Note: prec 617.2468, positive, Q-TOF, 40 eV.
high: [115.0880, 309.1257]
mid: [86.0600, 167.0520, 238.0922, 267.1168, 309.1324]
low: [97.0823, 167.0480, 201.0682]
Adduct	[2M+H]+
Neutral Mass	308.1195
Formula	C15H20N2O3S
Fragments	309.1257 C15H21N2O3S+; 201.0682 C8H13N2O2S+; 167.0520 C9H11OS+; 115.0880 C5H11N2O+; 86.0600 C4H8NO+
Smiles	COc1ccc(SC(C)C(=O)N2CCNC(=O)CC2)cc1
